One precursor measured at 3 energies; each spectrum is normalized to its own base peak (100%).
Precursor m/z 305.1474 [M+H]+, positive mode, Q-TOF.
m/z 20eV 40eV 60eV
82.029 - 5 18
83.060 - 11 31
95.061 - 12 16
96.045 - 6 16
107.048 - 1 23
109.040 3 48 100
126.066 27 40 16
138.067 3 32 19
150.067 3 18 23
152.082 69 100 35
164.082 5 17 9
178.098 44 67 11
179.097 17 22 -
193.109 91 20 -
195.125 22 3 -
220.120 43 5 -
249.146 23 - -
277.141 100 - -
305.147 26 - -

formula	C12H16N8O2
smiles	COc1ccnc(N2CCN(C(=O)Cn3cnnn3)CC2)n1
